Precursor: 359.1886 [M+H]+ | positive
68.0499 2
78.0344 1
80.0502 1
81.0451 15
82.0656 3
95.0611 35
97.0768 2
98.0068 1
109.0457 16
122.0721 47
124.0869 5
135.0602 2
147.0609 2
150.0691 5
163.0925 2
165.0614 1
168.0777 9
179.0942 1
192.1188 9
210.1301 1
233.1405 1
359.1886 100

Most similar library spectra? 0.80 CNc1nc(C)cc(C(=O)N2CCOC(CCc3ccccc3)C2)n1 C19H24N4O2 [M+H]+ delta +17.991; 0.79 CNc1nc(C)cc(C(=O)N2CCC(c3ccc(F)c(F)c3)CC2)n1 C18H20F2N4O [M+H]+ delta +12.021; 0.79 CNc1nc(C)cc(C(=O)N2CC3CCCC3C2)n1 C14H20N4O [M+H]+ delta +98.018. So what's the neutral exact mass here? 358.1805. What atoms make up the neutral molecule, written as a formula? C19H23FN4O2. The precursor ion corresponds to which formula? C19H24FN4O2+. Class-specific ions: 109.0457 = fluorobenzyl. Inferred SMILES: CNc1nc(C)cc(C(=O)N2CCC(CO)(Cc3ccc(F)cc3)C2)n1. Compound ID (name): {3-[(4-fluorophenyl)methyl]-1-[6-methyl-2-(methylamino)pyrimidine-4-carbonyl]pyrrolidin-3-yl}methanol. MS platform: Bruker timsTOF Pro 2. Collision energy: 20/40/60 eV combined. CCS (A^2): 184.0.
